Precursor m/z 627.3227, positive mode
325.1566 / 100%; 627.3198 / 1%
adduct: [2M+Na]+
formula: C14H26N2O3S
instrument: Bruker timsTOF Pro 2
collision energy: 20/40/60 eV combined
ccs: 252.5
